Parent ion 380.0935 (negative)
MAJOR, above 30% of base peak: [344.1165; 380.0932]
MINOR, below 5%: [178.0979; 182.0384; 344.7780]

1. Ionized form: [M+Cl]-
2. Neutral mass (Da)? 345.1244
3. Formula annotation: C18H20ClN3O2
4. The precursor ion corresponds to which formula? C18H20Cl2N3O2-
5. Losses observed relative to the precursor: ClH (hydrogen chloride) to 344.1165
6. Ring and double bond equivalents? 10
7. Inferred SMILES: O=C(CCc1cccc(Cl)c1)NCCC(=O)NCc1ccncc1
8. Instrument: Bruker timsTOF Pro 2
9. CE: 20 eV
10. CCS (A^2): 267.0
